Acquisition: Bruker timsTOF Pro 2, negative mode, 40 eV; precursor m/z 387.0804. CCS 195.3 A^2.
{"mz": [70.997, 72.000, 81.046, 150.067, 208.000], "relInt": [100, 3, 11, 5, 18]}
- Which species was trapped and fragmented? [M-H]-
- What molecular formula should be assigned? C17H17ClN6OS
- Identify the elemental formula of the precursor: C17H16ClN6OS-
- Which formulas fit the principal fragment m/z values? 208.000 C10H7ClNS-
- Proposed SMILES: Cc1nc(-c2ccc(Cl)cc2)sc1C(=O)NC(C)c1nnnn1C1CC1
